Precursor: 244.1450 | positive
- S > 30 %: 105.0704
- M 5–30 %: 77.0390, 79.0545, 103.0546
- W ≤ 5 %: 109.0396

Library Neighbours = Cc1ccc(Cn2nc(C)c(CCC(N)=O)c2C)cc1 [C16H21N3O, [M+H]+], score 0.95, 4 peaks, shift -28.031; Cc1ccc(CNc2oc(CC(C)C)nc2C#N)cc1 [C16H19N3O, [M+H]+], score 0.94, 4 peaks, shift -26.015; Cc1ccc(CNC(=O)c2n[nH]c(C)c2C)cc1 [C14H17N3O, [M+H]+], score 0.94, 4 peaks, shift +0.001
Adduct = [M+H]+
Neutral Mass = 243.1372
Candidate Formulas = C6H19ClFN7 (+1.1 ppm), C14H17N3O (+2.3 ppm), C11H18FN3O2 (-2.4 ppm), C13H22ClNO (-5.2 ppm), C7H14FN9 (+8.7 ppm); 8 CHNOPSFCl formulas within 10 ppm
Formula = C14H17N3O
Diagnostic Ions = 77.0390 = phenyl
Smiles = Cc1cc(C(=O)N(C)Cc2ccccc2C)[nH]n1
Instrument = Bruker timsTOF Pro 2
Collision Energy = 40 eV
Ccs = 154.4
